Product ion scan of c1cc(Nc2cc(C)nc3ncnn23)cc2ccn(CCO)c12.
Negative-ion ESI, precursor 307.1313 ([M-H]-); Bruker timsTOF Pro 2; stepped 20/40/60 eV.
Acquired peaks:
(141.0462, 0.05)
(168.0566, 0.04)
(233.0837, 0.06)
(261.0896, 0.10)
(262.0978, 0.53)
(277.1205, 0.03)
(307.1323, 1.00)
